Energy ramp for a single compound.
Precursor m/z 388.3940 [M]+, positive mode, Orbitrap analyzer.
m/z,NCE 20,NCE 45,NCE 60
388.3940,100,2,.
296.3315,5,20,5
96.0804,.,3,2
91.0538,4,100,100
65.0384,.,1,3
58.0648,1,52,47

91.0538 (C7H7+) becomes the base peak at high energy, while 388.3940 (C27H50N+) holds that role at low energy.
Molecular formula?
C27H50N+
Which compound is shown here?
N-Benzyldimethylstearyl ammonium
Give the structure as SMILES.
CCCCCCCCCCCCCCCCCC[N+](C)(C)Cc1ccccc1
